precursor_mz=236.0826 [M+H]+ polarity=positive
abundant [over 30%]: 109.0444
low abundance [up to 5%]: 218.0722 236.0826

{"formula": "C11H10FN3O2", "fragments": "109.0444 C7H6F+", "groups": "carboxylic acid, benzene ring, aryl fluoride", "smiles": "Cc1c(C(=O)O)nnn1Cc1ccc(F)cc1", "instrument": "Orbitrap ID-X", "collision_energy": "NCE 20%"}
